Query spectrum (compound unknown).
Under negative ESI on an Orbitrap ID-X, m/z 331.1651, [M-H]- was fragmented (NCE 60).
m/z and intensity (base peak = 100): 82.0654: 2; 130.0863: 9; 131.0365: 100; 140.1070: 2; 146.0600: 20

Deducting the [M-H]- adduct from the precursor gives 331.1651 + 1.0073 = 332.1724 Da.
Of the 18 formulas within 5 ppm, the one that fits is C18H24N2O4 (-3.7 ppm, RDBE 8).
Product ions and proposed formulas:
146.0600 C9H8NO-, loss of C9H15NO3
131.0365 C8H5NO-, loss of C10H18NO3
130.0863 C6H12NO2-, loss of C12H11NO2
Chemical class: Carboxylic acids and derivatives / Amino acids, peptides, and analogues
The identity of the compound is c12c(OC)cccc1ccn2CCC(=O)NC(CC(C)C)C(=O)O, formula C18H24N2O4.
